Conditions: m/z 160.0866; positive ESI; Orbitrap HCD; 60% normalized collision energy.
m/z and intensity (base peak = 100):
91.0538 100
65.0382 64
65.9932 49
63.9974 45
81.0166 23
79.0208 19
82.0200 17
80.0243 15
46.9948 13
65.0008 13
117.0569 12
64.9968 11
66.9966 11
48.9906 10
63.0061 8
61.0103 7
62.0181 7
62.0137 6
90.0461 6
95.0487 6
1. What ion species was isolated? [M+H-2H2O]+
2. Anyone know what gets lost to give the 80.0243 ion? C6H8
3. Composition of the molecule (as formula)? C9H13N3O2
4. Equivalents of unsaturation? 5
5. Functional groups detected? carboxylic acid
6. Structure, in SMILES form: O=C(O)c1cn(C2CCCCC2)nn1
7. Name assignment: 1-cyclohexyl-1H-1,2,3-triazole-4-carboxylic acid
